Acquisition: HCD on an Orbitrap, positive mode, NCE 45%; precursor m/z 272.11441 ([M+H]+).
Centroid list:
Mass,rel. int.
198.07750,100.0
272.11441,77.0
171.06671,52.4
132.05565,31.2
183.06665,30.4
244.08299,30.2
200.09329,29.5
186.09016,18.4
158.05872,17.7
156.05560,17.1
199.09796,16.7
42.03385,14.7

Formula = C13H13N5O2
Smiles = CCn1ncc(-c2ccnc3cc(C(=O)O)nn23)c1C
